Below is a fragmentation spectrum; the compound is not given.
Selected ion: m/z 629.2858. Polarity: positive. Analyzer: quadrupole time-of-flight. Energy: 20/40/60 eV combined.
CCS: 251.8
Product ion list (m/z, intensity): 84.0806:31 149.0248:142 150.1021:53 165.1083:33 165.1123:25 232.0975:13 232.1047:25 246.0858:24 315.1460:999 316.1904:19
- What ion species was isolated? [2M+H]+
- Precursor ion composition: C32H37N8O6+
- formula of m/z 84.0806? C5H10N+
- Chemical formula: C16H18N4O3
- Functional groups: amide, benzene ring, piperidine
- Candidate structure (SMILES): c1(C2CCCCN2C(=O)c2cccc3c2OCO3)n[nH]c(C)n1
